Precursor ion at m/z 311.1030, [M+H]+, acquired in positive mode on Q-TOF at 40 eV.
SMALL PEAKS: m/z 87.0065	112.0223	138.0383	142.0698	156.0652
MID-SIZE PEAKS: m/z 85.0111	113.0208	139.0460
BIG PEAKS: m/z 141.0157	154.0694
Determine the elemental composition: C15H16F2N2OS
What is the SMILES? CC(C)c1nc(CCNC(=O)c2ccc(F)cc2F)cs1
